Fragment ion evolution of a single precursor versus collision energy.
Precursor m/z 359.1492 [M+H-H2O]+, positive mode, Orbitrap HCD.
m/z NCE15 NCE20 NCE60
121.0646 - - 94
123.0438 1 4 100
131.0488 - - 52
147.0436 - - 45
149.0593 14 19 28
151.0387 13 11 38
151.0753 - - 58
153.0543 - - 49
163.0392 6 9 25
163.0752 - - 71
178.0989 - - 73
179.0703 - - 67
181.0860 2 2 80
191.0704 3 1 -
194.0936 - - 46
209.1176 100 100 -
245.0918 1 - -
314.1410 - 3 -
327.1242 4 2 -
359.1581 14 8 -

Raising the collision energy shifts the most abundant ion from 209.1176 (C12H17O3+) to 123.0438 (C7H7O2+).
Q: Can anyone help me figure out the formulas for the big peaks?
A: 209.1176 C12H17O3+, 194.0936 C11H14O3+, 181.0860 C10H13O3+, 179.0703 C10H11O3+, 178.0989 C11H14O2+, 163.0752 C10H11O2+, 163.0392 C9H7O3+, 153.0543 C8H9O3+
Q: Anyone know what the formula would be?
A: C20H24O7
Q: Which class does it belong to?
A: Benzene and substituted derivatives / Benzoic acids and derivatives
Q: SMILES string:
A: COc1cc(C(=O)O)ccc1OC(C)Cc1cc(OC)c(OC)c(OC)c1
